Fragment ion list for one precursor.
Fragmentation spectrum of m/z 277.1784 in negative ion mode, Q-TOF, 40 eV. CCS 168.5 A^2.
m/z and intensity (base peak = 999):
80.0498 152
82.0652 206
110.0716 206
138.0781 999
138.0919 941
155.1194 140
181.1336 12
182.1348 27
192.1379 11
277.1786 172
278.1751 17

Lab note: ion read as [M-H]-, so M = 277.1784 + 1.0073 = 278.1857 Da.
10 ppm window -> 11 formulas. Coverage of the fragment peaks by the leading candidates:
C13H22N6O +0.6 ppm, 98%
C10H23FN6O2 -3.5 ppm, 61%
C11H27N4O2P -5.3 ppm, 98%
C12H26N2O5 +5.4 ppm, 50%
C12H27ClN4O -6.0 ppm, 13%
Result: C13H22N6O (+0.6 ppm, RDBE 6). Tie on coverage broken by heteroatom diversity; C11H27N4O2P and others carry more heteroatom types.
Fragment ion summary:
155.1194 C8H15N2O-, loss of C5H6N4
138.0919 C8H12NO-, loss of C5H9N5
138.0781 C5H8N5-, loss of C8H13NO
110.0716 C5H8N3-, loss of C8H13N3O
82.0652 C5H8N-, loss of C8H13N5O
80.0498 C5H6N-, loss of C8H15N5O
Fragment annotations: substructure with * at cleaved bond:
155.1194 *N(*)C(=O)CC1CCN(C)CC1
138.0919 *C(=O)CC1CCN(C)CC1
138.0781 *N1CCCC1c1nnn[nH]1
82.0652 *C1CCN(*)CC1
Conclusion: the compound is CN1CCC(CC(=O)N2CCCC2c2nnn[nH]2)CC1, formula C13H22N6O.
